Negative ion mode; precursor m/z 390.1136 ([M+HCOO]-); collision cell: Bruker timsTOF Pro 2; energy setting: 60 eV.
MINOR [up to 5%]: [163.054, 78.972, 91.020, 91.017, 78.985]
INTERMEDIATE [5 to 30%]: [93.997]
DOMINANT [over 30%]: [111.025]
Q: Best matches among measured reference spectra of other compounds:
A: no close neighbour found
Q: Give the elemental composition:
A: C14H20FN3O4S
Q: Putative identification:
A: N-[2-(4-fluorophenoxy)ethyl]-4-methanesulfonylpiperazine-1-carboxamide
Q: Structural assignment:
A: CS(=O)(=O)N1CCN(C(=O)NCCOc2ccc(F)cc2)CC1
